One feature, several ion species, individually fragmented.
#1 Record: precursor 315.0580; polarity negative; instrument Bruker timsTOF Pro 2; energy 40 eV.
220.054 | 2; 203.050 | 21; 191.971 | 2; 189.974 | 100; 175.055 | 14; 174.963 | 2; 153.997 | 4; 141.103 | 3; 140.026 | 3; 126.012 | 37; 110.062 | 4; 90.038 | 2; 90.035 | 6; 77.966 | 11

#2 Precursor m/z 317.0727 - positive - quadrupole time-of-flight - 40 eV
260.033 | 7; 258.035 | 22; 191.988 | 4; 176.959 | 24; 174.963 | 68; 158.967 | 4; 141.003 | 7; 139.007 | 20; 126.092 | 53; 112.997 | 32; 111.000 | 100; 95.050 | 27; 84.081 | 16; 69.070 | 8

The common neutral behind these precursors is 316.0653 from 315.0580 as [M-H]-, 316.0654 from 317.0727 as [M+H]+.
{"formula": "C13H17ClN2O3S", "fragments": "from the [M+H]+ precursor, 258.035 C11H13ClNO2S+; 174.963 C6H4ClO2S+; 126.092 C7H12NO+; 95.050 C6H7O+; 84.081 C5H10N+", "smiles": "CNC(=O)C1(NS(=O)(=O)c2ccccc2Cl)CCCC1"}
